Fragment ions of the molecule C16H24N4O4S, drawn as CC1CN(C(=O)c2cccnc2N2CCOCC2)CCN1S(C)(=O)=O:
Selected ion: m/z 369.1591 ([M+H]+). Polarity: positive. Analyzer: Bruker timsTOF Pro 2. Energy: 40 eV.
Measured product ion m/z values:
[mass=92.050 h=34 ion=C6H6N+ / mass=119.061 h=20 ion=C7H7N2+ / mass=133.077 h=99 ion=C8H9N2+ / mass=145.077 h=360 ion=C9H9N2+ / mass=147.056 h=37 ion=C8H7N2O+ / mass=161.072 h=999 ion=C9H9N2O+ / mass=163.085 h=64 ion=C9H11N2O+ / mass=173.071 h=52 ion=C10H9N2O+ / mass=191.082 h=499 ion=C10H11N2O2+]
